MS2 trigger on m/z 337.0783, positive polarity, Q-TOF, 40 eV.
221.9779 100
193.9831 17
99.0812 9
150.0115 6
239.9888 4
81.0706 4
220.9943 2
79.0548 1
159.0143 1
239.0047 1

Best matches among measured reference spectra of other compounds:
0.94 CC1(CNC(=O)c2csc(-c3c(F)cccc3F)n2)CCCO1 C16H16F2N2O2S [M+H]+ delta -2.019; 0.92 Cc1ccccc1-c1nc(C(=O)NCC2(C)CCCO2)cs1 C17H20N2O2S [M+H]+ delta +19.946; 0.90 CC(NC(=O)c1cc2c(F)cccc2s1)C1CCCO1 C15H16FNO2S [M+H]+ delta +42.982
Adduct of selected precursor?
[M+H]+
Candidate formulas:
C10H13FN4O8 (-2.1 ppm), C16H17ClN2O2S (+3.3 ppm), C15H6F2N8 (+8.0 ppm), C10H22ClO8P (-9.1 ppm), C16H14ClFN2O3 (+9.9 ppm); 110 CHNOPSFCl formulas within 10 ppm
Formula:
C16H17ClN2O2S
Best-matching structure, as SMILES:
s1cc(C(=O)NC(C)C2CCCO2)nc1-c1ccc(Cl)cc1
